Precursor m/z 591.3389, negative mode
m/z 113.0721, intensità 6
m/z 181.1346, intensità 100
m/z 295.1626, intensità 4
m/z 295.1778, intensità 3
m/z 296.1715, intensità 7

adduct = [2M-H]-
neutral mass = 296.1736
formula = C15H24N2O4
fragments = 181.1346 C10H17N2O-; 113.0721 C5H9N2O-
smiles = C1CC(C(=O)N2CCCC(C(=O)O)C2)N(C(=O)CCC)C1
instrument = Bruker timsTOF Pro 2
collision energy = 60 eV
ccs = 240.4
